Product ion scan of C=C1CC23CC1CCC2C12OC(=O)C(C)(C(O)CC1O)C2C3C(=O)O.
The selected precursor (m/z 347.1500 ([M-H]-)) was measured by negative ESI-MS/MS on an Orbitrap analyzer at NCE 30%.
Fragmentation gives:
**DOMINANT, above 30% of base peak** 223.1483 [C17H19-], 241.1587 [C17H21O-], 329.1371 [C19H21O5-]
**INTERMEDIATE, 5-30%** 73.0294 [C3H5O2-], 211.1121 [C15H15O-], 237.1275 [C17H17O-], 255.1015 [C16H15O3-], 267.1374 [C18H19O2-], 285.1479 [C18H21O3-], 303.1218 [C17H19O5-], 311.1269 [C19H19O4-], 347.1469 [C19H23O6-]
